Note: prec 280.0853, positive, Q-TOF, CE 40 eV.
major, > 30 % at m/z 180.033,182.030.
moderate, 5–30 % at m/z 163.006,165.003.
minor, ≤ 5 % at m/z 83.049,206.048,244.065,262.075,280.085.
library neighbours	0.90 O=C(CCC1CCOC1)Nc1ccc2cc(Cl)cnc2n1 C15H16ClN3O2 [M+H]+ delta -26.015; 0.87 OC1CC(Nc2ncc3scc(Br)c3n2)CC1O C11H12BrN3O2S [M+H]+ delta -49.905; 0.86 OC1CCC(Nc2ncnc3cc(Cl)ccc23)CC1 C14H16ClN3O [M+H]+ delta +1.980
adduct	[M+H]+
neutral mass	279.0775
candidate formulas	C13H14ClN3O2 (+2.0 ppm), C7H15F2NO8 (+5.2 ppm), C6H16F3N5S2 (-6.8 ppm), C7H14F4N3O2P (+7.3 ppm); 31 CHNOPSFCl formulas within 10 ppm
formula	C13H14ClN3O2
rdbe	8
groups	alcohol; pyridine; aryl chloride
smiles	OC1CC(Nc2ccc3cc(Cl)cnc3n2)CC1O
